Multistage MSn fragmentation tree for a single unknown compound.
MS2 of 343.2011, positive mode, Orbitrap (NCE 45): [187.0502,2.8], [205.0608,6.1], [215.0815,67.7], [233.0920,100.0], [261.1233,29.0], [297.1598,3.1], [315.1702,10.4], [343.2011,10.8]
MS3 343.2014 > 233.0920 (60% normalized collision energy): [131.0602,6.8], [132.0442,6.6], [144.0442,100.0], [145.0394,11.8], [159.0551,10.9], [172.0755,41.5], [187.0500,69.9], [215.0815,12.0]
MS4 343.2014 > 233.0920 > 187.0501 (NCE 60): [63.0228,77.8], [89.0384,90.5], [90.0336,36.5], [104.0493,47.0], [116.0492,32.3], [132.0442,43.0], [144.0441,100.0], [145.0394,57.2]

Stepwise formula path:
C20H27N2O3+ -(C8H14)-> C12H13N2O3+ -(C2H6O)-> C10H7N2O2+
{"adduct": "[M+H]+", "formula": "C20H26N2O3", "smiles": "c1(NC2CCCCC2)c(C(=O)OCC)cnc2ccc(OCC)cc12"}
